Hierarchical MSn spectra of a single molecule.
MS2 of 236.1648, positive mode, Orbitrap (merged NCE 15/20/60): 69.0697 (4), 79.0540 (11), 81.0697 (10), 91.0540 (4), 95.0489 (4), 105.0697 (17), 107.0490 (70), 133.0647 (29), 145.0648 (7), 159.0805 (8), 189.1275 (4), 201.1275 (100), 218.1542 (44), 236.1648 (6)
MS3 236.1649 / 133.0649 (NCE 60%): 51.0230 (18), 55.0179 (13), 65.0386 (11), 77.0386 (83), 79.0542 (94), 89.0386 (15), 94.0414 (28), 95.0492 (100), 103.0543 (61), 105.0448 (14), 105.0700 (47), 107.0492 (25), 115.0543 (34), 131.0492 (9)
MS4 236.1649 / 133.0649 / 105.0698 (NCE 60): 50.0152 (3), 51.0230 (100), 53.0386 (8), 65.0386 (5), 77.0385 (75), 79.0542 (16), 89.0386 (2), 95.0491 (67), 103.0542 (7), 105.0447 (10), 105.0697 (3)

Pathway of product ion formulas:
C14H22NO2+, minus C5H13NO gives C9H9O+, minus CO gives C8H9+
What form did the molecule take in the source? [M+H]+
Elemental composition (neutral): C14H21NO2
Structure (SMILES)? OC1(C(CN)c2ccc(O)cc2)CCCCC1
